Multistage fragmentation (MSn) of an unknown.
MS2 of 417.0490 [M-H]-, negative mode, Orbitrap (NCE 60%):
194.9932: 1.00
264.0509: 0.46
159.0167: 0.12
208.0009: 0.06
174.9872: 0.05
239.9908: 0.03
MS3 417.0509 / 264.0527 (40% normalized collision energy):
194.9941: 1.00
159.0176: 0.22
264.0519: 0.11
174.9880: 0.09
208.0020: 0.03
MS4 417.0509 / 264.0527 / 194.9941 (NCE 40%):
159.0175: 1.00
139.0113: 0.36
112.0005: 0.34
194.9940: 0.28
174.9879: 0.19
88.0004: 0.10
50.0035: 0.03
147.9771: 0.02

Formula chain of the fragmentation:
C17H14Cl2F3N4O-, minus C7H4ClNO gives C10H10ClF3N3-, minus C4H7N gives C6H3ClF3N2-
1. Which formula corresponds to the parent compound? C17H15Cl2F3N4O
2. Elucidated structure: O=C(Nc1cccc(Cl)c1)N1CCN(c2ncc(C(F)(F)F)cc2Cl)CC1
3. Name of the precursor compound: 4-[3-CHLORO-5-(TRIFLUOROMETHYL)PYRIDIN-2-YL]-N-(3-CHLOROPHENYL)PIPERAZINE-1-CARBOXAMIDE
